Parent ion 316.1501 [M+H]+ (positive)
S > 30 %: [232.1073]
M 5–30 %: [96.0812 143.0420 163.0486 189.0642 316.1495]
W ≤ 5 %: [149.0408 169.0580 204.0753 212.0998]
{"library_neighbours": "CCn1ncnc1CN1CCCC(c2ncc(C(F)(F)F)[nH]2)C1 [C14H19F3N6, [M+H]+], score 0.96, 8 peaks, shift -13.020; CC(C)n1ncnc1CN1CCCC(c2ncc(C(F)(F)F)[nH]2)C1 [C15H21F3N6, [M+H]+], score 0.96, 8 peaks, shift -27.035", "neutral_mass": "315.1419", "candidate_formulas": "C16H26ClNOS (+1.5 ppm), C8H22ClN7O4 (+2.0 ppm), C19H19F2NO (-2.1 ppm), C12H16F3N7 (+2.8 ppm), C11H26NO7P (-5.9 ppm); 34 CHNOPSFCl formulas within 10 ppm", "formula": "C12H16F3N7", "fragments": "232.1073 C10H13F3N3+; 163.0486 C6H6F3N2+; 143.0420 C6H5F2N2+", "groups": "tertiary amine, piperidine, imidazole, trifluoromethyl", "smiles": "Cn1nnnc1CN1CCCC(c2ncc(C(F)(F)F)[nH]2)C1", "name": "1-[(1-methyl-1H-1,2,3,4-tetrazol-5-yl)methyl]-3-[5-(trifluoromethyl)-1H-imidazol-2-yl]piperidine", "instrument": "Bruker timsTOF Pro 2", "collision_energy": "stepped 20/40/60 eV", "ccs": "166.3"}
